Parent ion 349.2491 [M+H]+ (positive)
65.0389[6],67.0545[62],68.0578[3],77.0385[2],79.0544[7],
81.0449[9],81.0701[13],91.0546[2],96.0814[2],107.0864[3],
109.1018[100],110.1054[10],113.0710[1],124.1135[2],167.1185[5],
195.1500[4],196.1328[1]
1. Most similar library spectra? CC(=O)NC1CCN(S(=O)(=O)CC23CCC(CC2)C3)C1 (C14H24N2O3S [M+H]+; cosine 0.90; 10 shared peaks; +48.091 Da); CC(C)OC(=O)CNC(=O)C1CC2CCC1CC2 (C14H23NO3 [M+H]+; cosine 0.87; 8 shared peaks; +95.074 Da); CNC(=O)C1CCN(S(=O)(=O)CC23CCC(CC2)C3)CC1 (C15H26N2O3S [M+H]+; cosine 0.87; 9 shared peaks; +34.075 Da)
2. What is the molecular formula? C20H32N2O3
3. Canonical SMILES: COCC(=O)N1CC2(CCC2)CC1CNC(=O)C12CCCC1CCC2
4. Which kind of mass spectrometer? Bruker timsTOF Pro 2
5. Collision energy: 60 eV
6. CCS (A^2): 190.7
